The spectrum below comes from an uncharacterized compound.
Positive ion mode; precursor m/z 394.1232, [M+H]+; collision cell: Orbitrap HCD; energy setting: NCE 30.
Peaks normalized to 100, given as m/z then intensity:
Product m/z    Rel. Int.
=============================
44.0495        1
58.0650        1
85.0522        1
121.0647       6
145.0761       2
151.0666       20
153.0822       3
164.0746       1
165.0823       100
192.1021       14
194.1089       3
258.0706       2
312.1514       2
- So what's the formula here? C18H20FN3O4S
- Elucidated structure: Cc1cccc(OCC(=O)NCCN2c3cc(F)ccc3N(C)S2(=O)=O)c1
